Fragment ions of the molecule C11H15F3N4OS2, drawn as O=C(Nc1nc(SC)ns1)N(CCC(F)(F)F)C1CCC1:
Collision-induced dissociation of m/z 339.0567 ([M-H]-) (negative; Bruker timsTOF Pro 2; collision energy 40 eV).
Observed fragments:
s 30-100%: m/z 97.9818 [C2N3S-]	145.9853 [C3H4N3S2-]
m 5-30%: m/z 66.0100	234.0869
w 0-5%: m/z 97.0206	138.0664	147.9817
